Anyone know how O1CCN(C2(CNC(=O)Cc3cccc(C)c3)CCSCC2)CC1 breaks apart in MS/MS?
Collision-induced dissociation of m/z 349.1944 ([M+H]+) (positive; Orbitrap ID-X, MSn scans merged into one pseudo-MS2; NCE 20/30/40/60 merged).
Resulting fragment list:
strong (>30%): 88.075 105.070 113.042 130.068 262.126 349.194
medium (5-30%): 67.054 79.054 85.010 95.049
weak (<5%): 44.979 46.995 70.065 77.038 96.081 102.037 150.091
